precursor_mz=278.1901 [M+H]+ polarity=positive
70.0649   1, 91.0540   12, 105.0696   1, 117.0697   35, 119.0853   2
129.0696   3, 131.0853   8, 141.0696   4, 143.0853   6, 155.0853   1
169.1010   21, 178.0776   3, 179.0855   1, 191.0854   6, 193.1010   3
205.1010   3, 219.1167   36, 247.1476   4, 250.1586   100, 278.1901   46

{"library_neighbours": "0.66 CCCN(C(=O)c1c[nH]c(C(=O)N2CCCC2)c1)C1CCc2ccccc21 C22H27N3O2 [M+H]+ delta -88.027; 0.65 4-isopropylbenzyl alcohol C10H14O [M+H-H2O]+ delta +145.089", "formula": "C20H23N", "precursor_ion": "C20H24N+", "fragments": "250.1586 C18H20N+; 219.1167 C17H15+; 169.1010 C13H13+; 117.0697 C9H9+; 91.0540 C7H7+", "diagnostic_ions": "91.0540 = benzyl/tropylium", "class": "Benzenoids / Anthracenes", "groups": "secondary amine, benzene ring", "smiles": "CNCCCC12CCC(c3ccccc31)c1ccccc12", "name": "maprotiline", "instrument": "Orbitrap ID-X", "collision_energy": "NCE 30%"}
